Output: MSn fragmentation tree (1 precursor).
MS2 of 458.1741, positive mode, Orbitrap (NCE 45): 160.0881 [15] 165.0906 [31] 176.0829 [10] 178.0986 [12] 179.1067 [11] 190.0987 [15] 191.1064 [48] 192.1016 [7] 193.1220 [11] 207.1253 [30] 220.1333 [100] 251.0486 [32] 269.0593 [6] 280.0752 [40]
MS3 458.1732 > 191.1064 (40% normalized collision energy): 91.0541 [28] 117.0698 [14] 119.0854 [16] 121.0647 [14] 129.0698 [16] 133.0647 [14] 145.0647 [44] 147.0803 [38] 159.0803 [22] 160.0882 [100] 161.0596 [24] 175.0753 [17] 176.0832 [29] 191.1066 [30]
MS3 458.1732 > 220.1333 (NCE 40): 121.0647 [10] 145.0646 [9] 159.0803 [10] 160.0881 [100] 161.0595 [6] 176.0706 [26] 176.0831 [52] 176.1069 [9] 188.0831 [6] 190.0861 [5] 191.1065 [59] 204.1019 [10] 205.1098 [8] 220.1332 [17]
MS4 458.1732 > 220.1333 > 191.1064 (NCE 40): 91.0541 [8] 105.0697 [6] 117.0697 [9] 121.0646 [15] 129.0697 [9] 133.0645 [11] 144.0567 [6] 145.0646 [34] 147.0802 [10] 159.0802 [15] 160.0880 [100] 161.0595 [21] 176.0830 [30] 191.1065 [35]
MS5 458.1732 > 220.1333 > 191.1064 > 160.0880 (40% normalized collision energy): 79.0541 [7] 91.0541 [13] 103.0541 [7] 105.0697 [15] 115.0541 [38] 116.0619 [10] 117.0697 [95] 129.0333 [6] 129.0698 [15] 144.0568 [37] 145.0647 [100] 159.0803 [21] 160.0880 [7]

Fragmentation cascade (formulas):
C23H28N3O5S+ -(C11H13N3O3S)-> C12H15O2+
C23H28N3O5S+ -(C10H10N2O3S)-> C13H18NO2+ -(CH3N)-> C12H15O2+ -(CH3O)-> C11H12O+
{"adduct": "[M+H]+", "formula": "C23H27N3O5S", "smiles": "CCOC(=O)c1sc2nc(CN3CCc4cc(OC)c(OC)cc4C3C)[nH]c(=O)c2c1C"}
